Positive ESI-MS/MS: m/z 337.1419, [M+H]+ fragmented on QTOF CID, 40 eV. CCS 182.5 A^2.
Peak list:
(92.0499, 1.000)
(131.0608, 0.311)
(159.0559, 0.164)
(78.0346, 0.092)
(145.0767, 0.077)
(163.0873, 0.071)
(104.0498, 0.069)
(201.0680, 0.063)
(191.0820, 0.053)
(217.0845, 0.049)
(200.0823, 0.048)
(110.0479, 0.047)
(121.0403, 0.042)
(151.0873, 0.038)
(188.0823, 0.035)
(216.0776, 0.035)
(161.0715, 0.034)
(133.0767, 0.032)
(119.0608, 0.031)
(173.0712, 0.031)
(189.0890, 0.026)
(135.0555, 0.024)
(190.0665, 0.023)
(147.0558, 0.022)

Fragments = 163.0873 C9H11N2O+, 159.0559 C9H7N2O+, 145.0767 C9H9N2+, 131.0608 C8H7N2+, 121.0403 C6H5N2O+, 104.0498 C7H6N+, 92.0499 C6H6N+, 78.0346 C5H4N+
Formula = C17H16N6O2
Rdbe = 13
Smiles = CC1CN(C(=O)c2cn(Cc3ccccn3)nn2)c2cccnc2O1
